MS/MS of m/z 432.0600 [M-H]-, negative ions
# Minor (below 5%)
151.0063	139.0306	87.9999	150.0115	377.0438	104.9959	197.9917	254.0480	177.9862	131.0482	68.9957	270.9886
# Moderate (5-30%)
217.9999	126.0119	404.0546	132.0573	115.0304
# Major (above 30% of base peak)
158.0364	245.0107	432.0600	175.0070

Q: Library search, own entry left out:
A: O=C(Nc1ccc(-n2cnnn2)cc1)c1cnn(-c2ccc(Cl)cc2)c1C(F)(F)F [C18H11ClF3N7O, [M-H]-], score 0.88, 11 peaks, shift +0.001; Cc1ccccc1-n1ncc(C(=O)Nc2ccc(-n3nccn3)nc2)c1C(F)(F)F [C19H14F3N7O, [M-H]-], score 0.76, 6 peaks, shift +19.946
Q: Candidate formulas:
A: C18H11ClF3N7O (+1.6 ppm), C14H13F2N5O9 (-2.0 ppm), C10H24Cl2F2N5O3PS (-2.3 ppm), C15H21Cl2F3N3O2P (-6.4 ppm), C23H13ClFN3O3 (+10.0 ppm); 292 CHNOPSFCl formulas within 10 ppm
Q: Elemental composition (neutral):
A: C18H11ClF3N7O
Q: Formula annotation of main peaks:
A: 245.0107 C10H5ClF3N2-, 175.0070 C9H4ClN2-
Q: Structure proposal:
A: c1nnnn1-c1cccc(NC(=O)c2cnn(-c3ccc(Cl)cc3)c2C(F)(F)F)c1
Q: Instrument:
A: Bruker timsTOF Pro 2
Q: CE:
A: stepped 20/40/60 eV
Q: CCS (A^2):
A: 199.4
